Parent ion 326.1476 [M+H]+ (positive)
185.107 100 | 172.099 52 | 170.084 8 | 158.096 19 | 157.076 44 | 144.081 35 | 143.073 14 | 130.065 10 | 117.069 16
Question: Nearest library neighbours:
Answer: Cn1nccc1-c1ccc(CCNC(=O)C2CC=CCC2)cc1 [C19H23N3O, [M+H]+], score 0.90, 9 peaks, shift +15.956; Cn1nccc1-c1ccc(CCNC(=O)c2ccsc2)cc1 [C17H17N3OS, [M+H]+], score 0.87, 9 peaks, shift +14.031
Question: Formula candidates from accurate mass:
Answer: C11H24N3O6P (+0.2 ppm), C12H24ClN3O5 (-0.4 ppm), C16H18F3N3O (+0.4 ppm); 19 CHNOPSFCl formulas within 5 ppm
Question: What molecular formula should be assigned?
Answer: C16H18F3N3O
Question: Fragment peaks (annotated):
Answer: 185.107 C12H13N2+; 172.099 C11H12N2+; 170.084 C11H10N2+; 158.096 C11H12N+; 157.076 C10H9N2+; 144.081 C10H10N+; 143.073 C10H9N+; 130.065 C9H8N+
Question: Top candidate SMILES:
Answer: Cn1nccc1-c1ccc(CCNC(=O)CCC(F)(F)F)cc1
Question: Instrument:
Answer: Orbitrap ID-X
Question: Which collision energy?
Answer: 60% (normalized)
